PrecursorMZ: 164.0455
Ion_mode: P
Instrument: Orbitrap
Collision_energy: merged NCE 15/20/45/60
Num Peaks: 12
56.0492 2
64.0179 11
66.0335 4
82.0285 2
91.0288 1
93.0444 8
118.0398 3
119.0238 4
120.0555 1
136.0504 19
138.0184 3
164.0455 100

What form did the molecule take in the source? [M+H]+
What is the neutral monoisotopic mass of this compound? 163.0382
Which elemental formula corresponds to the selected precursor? C7H6N3O2+
Annotate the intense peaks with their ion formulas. 136.0504 C6H6N3O+; 118.0398 C6H4N3+
Determine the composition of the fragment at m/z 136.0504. C6H6N3O+
List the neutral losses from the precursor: CO (carbon monoxide) to 136.0504, CH2O2 (formic acid (or H2O + CO)) to 118.0398
Elemental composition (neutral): C7H5N3O2
rdbe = 7
Functional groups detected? carboxylic acid; pyridine
Which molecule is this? [1,2,4]triazolo[4,3-a]pyridine-6-carboxylic acid
Can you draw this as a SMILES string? O=C(O)c1ccc2nncn2c1
